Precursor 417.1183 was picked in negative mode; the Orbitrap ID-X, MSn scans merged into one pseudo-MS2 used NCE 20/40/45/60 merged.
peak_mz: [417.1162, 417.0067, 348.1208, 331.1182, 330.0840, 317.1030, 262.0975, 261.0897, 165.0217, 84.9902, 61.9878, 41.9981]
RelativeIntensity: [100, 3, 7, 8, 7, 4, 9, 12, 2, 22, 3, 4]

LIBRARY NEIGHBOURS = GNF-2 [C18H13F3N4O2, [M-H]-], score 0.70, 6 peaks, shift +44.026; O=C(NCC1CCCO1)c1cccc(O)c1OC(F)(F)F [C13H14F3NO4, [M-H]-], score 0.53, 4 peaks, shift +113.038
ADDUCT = [M-H]-
CANDIDATE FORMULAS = C16H23ClN4O7 (+0.1 ppm), C20H17F3N4O3 (+0.7 ppm), C11H23ClF4N4O6 (+3.2 ppm); 111 CHNOPSFCl formulas within 5 ppm
FORMULA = C20H17F3N4O3
DIAGNOSTIC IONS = 41.9981 = cyanate
SMILES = C(=O)(NCCO)c1cccc(-c2cc(Nc3ccc(OC(F)(F)F)cc3)ncn2)c1
NAME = GNF-5
